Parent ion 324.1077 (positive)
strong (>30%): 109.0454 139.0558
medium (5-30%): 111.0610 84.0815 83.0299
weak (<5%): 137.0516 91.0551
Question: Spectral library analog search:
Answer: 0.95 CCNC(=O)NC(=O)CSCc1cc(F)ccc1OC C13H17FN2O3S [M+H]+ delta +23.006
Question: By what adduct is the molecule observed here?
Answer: [M+H-NH3]+
Question: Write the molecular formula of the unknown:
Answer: C16H21FN2O3S
Question: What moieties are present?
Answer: amide, methoxy, thioether, benzene ring, piperidine, aryl fluoride
Question: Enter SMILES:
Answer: C(SCC(=O)N1CCCCC1C(N)=O)c1cc(F)ccc1OC
Question: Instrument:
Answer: Bruker timsTOF Pro 2
Question: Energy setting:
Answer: 40 eV
